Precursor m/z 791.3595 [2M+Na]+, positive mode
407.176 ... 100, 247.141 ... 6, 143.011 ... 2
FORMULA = C19H26F2N2O4
PRECURSOR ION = C38H52F4N4NaO8+
SMILES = CC(O)(CNC(=O)CNC(=O)c1ccccc1OC(F)F)C1CCCCC1
INSTRUMENT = Bruker timsTOF Pro 2
COLLISION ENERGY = 60 eV
CCS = 267.4
